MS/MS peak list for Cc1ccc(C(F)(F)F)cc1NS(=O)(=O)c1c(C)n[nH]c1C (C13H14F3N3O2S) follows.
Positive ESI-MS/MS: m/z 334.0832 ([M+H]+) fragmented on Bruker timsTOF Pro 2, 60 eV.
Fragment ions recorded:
m/z 175.060; rel 106
m/z 174.053; rel 210
m/z 155.055; rel 101
m/z 127.036; rel 396
m/z 106.065; rel 453
m/z 96.068; rel 999
m/z 95.061; rel 717
m/z 81.045; rel 121
CCS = 168.8
